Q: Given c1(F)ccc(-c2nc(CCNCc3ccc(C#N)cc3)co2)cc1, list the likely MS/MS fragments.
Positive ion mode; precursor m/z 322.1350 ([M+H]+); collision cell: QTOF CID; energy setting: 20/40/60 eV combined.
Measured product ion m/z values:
178.0669=100 "C10H9FNO+" | 116.0499=86 "C8H6N+" | 123.0244=51 | 145.0765=22 "C9H9N2+" | 89.0389=13 "C7H5+" | 95.0296=12 "C6H4F+" | 135.0608=7 | 322.1359=4 "C19H17FN3O+" | 115.0546=3 "C9H7+" | 206.0856=2 "C11H11FN2O+" | 83.0607=2 "C4H7N2+"
CCS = 179.1
